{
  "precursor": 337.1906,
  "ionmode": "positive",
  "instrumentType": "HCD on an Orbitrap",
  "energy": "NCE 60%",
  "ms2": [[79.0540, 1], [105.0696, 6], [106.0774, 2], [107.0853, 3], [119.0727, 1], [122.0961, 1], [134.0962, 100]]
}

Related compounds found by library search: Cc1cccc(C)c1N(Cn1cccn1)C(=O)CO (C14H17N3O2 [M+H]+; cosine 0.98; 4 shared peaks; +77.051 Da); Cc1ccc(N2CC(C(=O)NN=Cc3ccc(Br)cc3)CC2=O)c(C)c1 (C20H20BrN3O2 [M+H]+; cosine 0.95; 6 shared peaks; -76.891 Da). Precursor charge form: [M+H]+. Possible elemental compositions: C18H28ClF3 (+0.5 ppm), C16H25ClN6 (+1.2 ppm), C21H24N2O2 (-1.4 ppm), C16H24F4N2O (+2.5 ppm); 16 CHNOPSFCl formulas within 5 ppm. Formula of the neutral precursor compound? C21H24N2O2. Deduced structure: Cc1ccc(NC(=O)C2CC(=O)N(c3ccc(C)cc3C)C2)c(C)c1.
